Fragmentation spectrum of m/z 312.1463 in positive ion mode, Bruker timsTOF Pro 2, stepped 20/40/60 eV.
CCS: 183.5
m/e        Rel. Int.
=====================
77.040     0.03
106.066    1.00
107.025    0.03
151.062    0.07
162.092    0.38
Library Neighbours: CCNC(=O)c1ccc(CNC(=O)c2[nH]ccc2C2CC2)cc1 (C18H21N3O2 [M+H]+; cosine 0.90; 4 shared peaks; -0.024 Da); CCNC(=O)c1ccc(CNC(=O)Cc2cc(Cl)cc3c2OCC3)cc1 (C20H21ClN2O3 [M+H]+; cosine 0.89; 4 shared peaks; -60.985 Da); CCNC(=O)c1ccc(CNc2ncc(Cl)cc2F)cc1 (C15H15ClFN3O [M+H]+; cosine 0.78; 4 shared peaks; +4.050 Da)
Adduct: [M+H]+
Formula: C16H17N5O2
Fragments: 162.092 C10H12NO+; 151.062 C6H7N4O+; 106.066 C7H8N+
Diagnostic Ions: 77.040 = phenyl
Smiles: o1nc(C)c2c(NCc3ccc(C(=O)NCC)cc3)ncnc12
